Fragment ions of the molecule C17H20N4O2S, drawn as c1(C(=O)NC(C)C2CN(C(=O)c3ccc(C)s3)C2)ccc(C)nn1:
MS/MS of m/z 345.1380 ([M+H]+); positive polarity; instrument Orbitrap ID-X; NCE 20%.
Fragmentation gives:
125.0054(100.0)(C6H5OS+)  204.1131(60.2)(C11H14N3O+)  192.1131(49.9)(C10H14N3O+)  345.1372(47.7)(C17H21N4O2S+)  150.0661(38.5)(C7H8N3O+)  208.0791(36.0)(C11H14NOS+)  247.1189(26.0)(C12H15N4O2+)  138.0661(25.9)(C6H8N3O+)  203.1290(12.2)(C11H15N4+)  164.0818(10.1)(C8H10N3O+)  222.1238(9.7)  196.0790(5.5)(C10H14NOS+)
